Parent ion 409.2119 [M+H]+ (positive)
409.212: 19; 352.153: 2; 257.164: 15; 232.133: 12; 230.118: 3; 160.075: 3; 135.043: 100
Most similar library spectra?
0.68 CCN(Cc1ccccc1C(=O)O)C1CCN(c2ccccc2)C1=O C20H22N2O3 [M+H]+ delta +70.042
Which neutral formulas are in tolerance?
C24H28N2O4 (-0.7 ppm), C16H32N4O6S (+0.9 ppm), C15H27F3N8S (+3.6 ppm); 48 CHNOPSFCl formulas within 5 ppm
Give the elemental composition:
C24H28N2O4
Is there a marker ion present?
135.043 = methylenedioxybenzyl or methoxybenzoyl
Molecular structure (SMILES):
COc1ccccc1C(=O)N1CCC(COc2ccccc2C(=O)NC2CC2)CC1
MS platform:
Orbitrap ID-X
CE:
NCE 20
